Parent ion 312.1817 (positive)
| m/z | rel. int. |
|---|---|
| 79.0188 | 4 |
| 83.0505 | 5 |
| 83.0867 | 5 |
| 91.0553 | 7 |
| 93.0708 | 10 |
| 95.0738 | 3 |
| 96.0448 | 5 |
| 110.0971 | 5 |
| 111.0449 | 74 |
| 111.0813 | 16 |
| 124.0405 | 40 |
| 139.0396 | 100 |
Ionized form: [M+H]+
Assigned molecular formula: C16H25NO5
Product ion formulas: 139.0396 C7H7O3+; 124.0405 C6H6NO2+; 111.0449 C6H7O2+
Index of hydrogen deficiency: 5
Which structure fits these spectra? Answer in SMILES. CCOC1CC(CO)(NC(=O)c2ccc(COC)o2)C1(C)C
Instrument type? Bruker timsTOF Pro 2
Energy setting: 40 eV
